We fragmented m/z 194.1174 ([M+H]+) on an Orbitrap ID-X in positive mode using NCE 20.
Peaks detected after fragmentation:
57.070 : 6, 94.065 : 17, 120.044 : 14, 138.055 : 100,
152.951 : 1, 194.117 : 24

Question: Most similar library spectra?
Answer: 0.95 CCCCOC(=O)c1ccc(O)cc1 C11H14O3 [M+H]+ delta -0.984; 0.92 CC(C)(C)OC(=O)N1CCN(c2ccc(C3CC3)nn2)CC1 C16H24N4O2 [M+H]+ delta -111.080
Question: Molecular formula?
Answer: C11H15NO2
Question: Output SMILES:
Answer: CCCCOC(=O)c1ccc(N)cc1
Question: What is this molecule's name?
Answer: Butyl 4-aminobenzoate
